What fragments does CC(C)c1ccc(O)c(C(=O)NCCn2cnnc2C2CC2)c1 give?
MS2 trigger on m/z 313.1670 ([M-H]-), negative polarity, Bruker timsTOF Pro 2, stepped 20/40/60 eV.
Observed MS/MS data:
strong (>30%): 108.0568 [C5H6N3-] 313.1675 [C17H21N4O2-]
medium (5-30%): 204.1038 [C12H14NO2-]
Ion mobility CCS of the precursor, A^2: 184.8
